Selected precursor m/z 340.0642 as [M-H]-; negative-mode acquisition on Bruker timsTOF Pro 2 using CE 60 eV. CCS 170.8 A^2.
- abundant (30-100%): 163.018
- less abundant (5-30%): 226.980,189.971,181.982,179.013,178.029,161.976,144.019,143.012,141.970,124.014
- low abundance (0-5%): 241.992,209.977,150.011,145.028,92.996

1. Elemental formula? C13H15F4NO3S
2. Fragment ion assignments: 163.018 C7H3F4-, 161.976 C6HF3S-, 143.012 C7H2F3-
3. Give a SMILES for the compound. O=S(=O)(NCC1CCCOC1)c1ccc(F)c(C(F)(F)F)c1
4. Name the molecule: 4-fluoro-N-[(oxan-3-yl)methyl]-3-(trifluoromethyl)benzene-1-sulfonamide
